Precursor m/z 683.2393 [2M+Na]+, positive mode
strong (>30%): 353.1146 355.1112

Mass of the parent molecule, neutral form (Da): 330.1247
Write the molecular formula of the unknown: C17H19ClN4O
MS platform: Bruker timsTOF Pro 2
Energy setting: 20 eV
CCS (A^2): 253.3
